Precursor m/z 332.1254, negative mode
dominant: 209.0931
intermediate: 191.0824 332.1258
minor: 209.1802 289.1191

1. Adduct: [M-H]-
2. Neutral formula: C16H19N3O5
3. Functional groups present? amide; imide; urea; furan
4. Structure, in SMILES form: O=C(CN1C(=O)C2CCCCC2C1=O)NC(=O)NCc1ccco1
5. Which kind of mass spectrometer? Bruker timsTOF Pro 2
6. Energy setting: 20 eV
7. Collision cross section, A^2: 179.5
